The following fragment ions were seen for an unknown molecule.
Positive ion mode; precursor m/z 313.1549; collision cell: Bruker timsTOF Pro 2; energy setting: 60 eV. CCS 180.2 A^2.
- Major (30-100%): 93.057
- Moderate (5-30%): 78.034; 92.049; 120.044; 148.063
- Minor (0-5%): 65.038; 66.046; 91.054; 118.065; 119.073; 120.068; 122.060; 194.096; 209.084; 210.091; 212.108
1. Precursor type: [M+H]+
2. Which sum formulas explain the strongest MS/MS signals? 148.063 C8H8N2O+, 120.044 C7H6NO+, 93.057 C6H7N+, 92.049 C6H6N+, 78.034 C5H4N+
3. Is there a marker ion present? 91.054 = benzyl/tropylium
4. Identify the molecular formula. C18H20N2O3
5. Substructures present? ester, amide, benzene ring, pyridine
6. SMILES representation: CCOC(=O)C(Cc1ccccc1)NC(=O)c1ccc(C)nc1
